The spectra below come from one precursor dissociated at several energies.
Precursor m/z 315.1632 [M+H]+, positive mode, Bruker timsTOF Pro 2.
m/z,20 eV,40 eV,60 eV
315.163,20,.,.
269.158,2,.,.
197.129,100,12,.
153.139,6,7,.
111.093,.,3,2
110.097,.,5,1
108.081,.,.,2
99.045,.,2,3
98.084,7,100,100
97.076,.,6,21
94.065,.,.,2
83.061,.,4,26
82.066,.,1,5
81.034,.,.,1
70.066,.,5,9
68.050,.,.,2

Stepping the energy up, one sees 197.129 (C10H17N2O2+) lose its lead to 98.084 (C5H10N2+).
Q: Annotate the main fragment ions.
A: 197.129 C10H17N2O2+; 98.084 C5H10N2+; 97.076 C5H9N2+; 83.061 C4H7N2+
Q: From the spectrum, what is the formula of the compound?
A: C14H20F2N4O2
Q: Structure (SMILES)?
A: O=C(O)C(C1CC1)N1CCN(Cc2nccn2C(F)F)CC1
